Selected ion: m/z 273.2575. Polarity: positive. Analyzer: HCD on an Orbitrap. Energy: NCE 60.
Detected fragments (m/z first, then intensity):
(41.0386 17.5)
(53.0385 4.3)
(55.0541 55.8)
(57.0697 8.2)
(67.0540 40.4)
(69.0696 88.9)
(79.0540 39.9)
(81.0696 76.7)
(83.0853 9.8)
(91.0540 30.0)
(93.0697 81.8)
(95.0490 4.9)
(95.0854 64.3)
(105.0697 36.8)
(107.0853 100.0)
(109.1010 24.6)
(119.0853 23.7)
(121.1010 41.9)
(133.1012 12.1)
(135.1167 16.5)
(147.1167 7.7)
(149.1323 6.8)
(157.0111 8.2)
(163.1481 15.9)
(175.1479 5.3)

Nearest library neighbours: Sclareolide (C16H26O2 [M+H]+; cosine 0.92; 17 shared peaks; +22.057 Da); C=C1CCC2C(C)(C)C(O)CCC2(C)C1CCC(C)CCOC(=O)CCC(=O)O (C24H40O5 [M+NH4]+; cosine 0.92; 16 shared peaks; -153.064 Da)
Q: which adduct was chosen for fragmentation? [M+H-2H2O]+
Top-ranked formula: C20H36O2
Formula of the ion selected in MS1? C20H33+
Assigned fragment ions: 107.0853 C8H11+, 95.0854 C7H11+, 93.0697 C7H9+, 81.0696 C6H9+, 69.0696 C5H9+
What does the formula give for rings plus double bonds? 3
Canonical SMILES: C=CC(C)(O)CCC1C(C)(O)CCC2C(C)(C)CCCC21C
Which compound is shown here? Sclareol
Has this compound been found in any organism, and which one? Salvia sclarea, Cistus creticus, Jungermannia infusca and 23 more
